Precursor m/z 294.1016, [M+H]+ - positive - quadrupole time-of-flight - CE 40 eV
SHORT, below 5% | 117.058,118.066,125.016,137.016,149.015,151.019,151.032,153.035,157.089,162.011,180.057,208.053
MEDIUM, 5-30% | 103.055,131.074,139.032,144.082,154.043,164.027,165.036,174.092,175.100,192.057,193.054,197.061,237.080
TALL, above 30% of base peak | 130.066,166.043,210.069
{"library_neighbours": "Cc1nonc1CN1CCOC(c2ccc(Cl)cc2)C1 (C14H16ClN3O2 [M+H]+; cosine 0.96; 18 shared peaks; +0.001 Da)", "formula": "C14H16ClN3O2", "fragments": "210.069 C11H13ClNO+, 166.043 C9H9ClN+, 130.066 C9H8N+", "groups": "tertiary amine, benzene ring, morpholine, aryl chloride", "smiles": "Cc1nonc1CN1CCOC(c2ccccc2Cl)C1"}
